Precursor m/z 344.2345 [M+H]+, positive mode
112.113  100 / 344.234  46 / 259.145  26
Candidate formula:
C20H29N3O2
Peak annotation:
259.145 C15H19N2O2+, 112.113 C7H14N+
2D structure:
C1CCN(CC(=O)Nc2ccccc2C(=O)NC2CCCC2)CC1C
Instrument:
Bruker timsTOF Pro 2
Which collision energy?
stepped 20/40/60 eV
Collision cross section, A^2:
195.4
